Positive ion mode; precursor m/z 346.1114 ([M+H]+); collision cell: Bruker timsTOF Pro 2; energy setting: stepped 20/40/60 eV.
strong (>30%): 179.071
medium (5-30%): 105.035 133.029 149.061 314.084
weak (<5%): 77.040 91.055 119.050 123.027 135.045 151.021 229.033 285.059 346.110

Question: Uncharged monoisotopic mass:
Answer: 345.1035
Question: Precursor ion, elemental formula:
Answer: C18H20NO4S+
Question: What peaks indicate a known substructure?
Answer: 105.035 = benzoyl; 91.055 = benzyl/tropylium; 77.040 = phenyl
Question: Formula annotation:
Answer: C18H19NO4S
Question: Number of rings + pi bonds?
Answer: 10
Question: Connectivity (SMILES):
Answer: COC(=O)c1cc(CNC(=O)c2sccc2C2CC2)ccc1OC
